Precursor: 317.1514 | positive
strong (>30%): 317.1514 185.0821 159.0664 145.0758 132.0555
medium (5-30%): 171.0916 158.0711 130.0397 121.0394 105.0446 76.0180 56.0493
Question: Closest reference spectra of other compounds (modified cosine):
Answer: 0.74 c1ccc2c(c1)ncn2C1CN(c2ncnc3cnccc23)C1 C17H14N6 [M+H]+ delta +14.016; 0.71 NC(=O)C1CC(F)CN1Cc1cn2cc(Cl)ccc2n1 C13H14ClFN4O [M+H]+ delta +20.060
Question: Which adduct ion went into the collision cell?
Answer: [M+H]+
Question: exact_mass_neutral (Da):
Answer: 316.1436
Question: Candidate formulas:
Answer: C18H16N6 (+1.5 ppm), C8H25N6O3PS (-1.7 ppm), C7H19ClF2N10 (-3.0 ppm), C10H26ClN4O3P (+3.2 ppm); 26 CHNOPSFCl formulas within 5 ppm
Question: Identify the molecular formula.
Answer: C18H16N6
Question: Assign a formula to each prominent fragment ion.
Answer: 185.0821 C10H9N4+, 171.0916 C11H11N2+, 159.0664 C8H7N4+, 145.0758 C9H9N2+, 132.0555 C7H6N3+
Question: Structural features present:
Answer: benzene ring; pyridine; imidazole; pyrimidine
Question: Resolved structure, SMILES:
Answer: Cc1nc2ccccc2n1C1CN(c2ncnc3ncccc23)C1
Question: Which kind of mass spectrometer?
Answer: Orbitrap ID-X, MSn scans merged into one pseudo-MS2
Question: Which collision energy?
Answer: NCE 20/40/45/60 merged
